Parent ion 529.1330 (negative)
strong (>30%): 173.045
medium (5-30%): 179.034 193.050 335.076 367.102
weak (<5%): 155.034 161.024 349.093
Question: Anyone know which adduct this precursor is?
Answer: [M-H]-
Question: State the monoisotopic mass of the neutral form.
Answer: 530.1424
Question: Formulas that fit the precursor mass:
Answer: C27H28Cl2F4O2 (+0.1 ppm), C29H16F2N8O (-2.3 ppm), C26H26O12 (-4.1 ppm), C19H25F2N8O4PS (-4.2 ppm); 292 CHNOPSFCl formulas within 5 ppm
Question: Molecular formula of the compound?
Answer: C26H26O12
Question: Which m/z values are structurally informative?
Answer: 179.034 = caffeate
Question: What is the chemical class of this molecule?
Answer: Organic oxygen compounds / Organooxygen compounds
Question: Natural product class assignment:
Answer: Shikimates and Phenylpropanoids > Phenylpropanoids (C6-C3) > Cinnamic acids and derivatives
Question: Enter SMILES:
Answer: COc1cc(C=CC(=O)OC2CC(O)(C(=O)O)CC(O)C2OC(=O)C=Cc2ccc(O)c(O)c2)ccc1O
Question: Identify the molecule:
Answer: 4-Caffeoyl-5-feruloylquinic acid
Question: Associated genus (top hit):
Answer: Coffea
Question: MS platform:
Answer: Orbitrap ID-X
Question: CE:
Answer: NCE 30
